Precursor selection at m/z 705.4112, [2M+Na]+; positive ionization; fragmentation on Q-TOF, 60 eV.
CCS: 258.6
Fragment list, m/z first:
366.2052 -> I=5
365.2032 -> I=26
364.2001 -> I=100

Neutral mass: 341.2103. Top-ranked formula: C20H27N3O2. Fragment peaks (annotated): 364.2001 C20H27N3NaO2+.
